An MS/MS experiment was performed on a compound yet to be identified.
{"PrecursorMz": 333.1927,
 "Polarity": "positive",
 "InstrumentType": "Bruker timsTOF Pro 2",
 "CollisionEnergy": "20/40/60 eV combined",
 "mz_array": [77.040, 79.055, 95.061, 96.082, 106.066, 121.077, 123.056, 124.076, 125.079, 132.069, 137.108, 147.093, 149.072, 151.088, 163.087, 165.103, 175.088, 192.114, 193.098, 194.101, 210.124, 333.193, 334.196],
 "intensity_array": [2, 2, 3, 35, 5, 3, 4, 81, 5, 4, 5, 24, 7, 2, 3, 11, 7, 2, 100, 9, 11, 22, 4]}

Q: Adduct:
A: [M+H]+
Q: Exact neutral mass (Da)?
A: 332.1848
Q: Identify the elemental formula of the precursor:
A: C17H25N4O3+
Q: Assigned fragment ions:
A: 193.098 C10H13N2O2+; 124.076 C7H10NO+; 96.082 C6H10N+
Q: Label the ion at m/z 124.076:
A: C7H10NO+
Q: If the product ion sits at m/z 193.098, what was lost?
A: C7H12N2O
Q: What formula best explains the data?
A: C17H24N4O3
Q: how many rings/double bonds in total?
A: 8
Q: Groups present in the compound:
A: amide; lactam; pyrazole
Q: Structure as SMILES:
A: Cn1cc(C(=O)NC2CC(=O)N(C3CC3)C2)c(C2CCOCC2)n1
